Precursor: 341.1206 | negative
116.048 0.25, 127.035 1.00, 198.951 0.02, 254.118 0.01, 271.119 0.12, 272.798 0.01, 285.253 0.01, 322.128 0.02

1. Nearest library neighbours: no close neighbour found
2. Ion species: [M-H]-
3. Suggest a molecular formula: C18H16F2N4O
4. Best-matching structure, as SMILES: O=C(Cn1cnc(-c2ccccc2)n1)NCCc1cc(F)cc(F)c1
5. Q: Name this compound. N-[2-(3,5-difluorophenyl)ethyl]-2-(3-phenyl-1H-1,2,4-triazol-1-yl)acetamide
6. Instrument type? Bruker timsTOF Pro 2
7. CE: 40 eV
8. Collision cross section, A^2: 206.3
